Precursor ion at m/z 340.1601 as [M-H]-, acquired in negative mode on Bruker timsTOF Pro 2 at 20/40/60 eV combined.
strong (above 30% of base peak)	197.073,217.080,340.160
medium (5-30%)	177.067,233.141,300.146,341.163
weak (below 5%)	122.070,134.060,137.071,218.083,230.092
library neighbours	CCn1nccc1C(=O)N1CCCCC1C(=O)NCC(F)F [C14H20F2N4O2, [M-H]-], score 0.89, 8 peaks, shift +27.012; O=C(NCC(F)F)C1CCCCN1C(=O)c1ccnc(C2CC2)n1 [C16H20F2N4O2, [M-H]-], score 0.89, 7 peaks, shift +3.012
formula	C15H21F2N5O2
rdbe	7
groups	amide; piperidine
smiles	CN(C)c1cnc(C(=O)N2CCCCC2C(=O)NCC(F)F)cn1
